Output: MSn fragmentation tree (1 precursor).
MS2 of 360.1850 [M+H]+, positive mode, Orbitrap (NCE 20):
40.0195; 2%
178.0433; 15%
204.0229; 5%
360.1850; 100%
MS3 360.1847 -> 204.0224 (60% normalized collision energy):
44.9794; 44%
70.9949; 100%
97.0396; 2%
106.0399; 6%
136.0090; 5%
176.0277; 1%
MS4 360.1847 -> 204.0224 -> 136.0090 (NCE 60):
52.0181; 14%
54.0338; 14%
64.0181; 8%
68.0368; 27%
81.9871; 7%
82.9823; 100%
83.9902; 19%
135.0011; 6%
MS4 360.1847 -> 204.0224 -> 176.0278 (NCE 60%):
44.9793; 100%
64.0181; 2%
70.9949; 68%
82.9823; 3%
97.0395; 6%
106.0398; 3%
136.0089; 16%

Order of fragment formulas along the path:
C18H26N5OS+ -(C9H20N2)-> C9H6N3OS+ -(C3H2NO)-> C6H4N2S+
C18H26N5OS+ -(C9H20N2)-> C9H6N3OS+ -(CO)-> C8H6N3S+
Based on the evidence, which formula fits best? C18H25N5OS. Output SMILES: Cc1nc(-c2ncccn2)sc1C(=O)NCC1CCCN(C(C)C)C1.
